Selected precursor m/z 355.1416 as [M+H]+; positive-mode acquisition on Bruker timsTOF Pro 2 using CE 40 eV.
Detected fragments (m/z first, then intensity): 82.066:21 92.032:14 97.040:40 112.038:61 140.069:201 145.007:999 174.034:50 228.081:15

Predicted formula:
C13H21F3N4O2S
Substructures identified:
tertiary amine, sulfonamide, pyrrolidine, pyrazole, trifluoromethyl
Give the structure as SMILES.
CCN(CC1CCN(S(=O)(=O)c2cnn(C)c2)C1)CC(F)(F)F
Putative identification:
ethyl({1-[(1-methyl-1H-pyrazol-4-yl)sulfonyl]pyrrolidin-3-yl}methyl)(2,2,2-trifluoroethyl)amine
